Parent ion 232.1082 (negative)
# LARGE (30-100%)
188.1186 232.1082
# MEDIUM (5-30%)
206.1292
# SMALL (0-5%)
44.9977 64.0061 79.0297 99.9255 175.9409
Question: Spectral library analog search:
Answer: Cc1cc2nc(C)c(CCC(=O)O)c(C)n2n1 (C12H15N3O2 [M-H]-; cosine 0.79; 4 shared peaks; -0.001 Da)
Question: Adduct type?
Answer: [M-H]-
Question: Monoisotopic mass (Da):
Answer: 233.1164
Question: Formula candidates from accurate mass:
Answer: C7H16ClN7 (-0.4 ppm), C7H15F4N3O (+1.5 ppm), C12H15N3O2 (-4.1 ppm)
Question: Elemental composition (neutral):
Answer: C12H15N3O2
Question: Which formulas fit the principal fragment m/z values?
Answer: 188.1186 C11H14N3-
Question: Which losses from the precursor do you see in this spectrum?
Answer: CO2 (carbon dioxide) to 188.1186
Question: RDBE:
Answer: 7
Question: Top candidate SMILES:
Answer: n1c(C(C)(C)C)c2cc(C(=O)O)cnc2n1C
Question: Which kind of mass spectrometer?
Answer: Orbitrap ID-X
Question: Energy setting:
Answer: stepped or merged NCE 20/30/60
